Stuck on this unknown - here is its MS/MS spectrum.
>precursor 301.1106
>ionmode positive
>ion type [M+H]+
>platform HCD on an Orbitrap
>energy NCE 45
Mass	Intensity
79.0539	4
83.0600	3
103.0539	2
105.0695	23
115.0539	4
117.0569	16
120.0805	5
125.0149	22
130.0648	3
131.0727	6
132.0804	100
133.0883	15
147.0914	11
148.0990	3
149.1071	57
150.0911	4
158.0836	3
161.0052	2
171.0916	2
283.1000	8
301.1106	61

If [M+H]+ is correct, the neutral compound is 301.1106 - 1.0073 = 300.1033 Da.
Mass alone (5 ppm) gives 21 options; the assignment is C17H17ClN2O, error +1.3 ppm, RDBE 10.
Sub-formulas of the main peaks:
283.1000 C17H16ClN2+, loss of water (H2O)
149.1071 C9H13N2+, loss of C8H5ClO
147.0914 C9H11N2+, loss of C8H7ClO
133.0883 C9H11N+, loss of C8H7ClNO
132.0804 C9H10N+, loss of C8H8ClNO
131.0727 C9H9N+, loss of C8H9ClNO
125.0149 C7H6Cl+, loss of C10H12N2O; chlorobenzyl
120.0805 C8H10N+, loss of C9H8ClNO
117.0569 C8H7N+, loss of C9H11ClNO
Fragment-to-structure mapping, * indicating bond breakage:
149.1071 *NCc1cncc(C2CC2)c1
147.0914 *NCc1cncc(C2CC2)c1
133.0883 *Cc1cncc(C2CC2)c1
132.0804 *Cc1cncc(C2CC2)c1
We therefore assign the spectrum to O=C(Cc1ccc(Cl)cc1)NCc1cncc(C2CC2)c1, a compound of formula C17H17ClN2O.
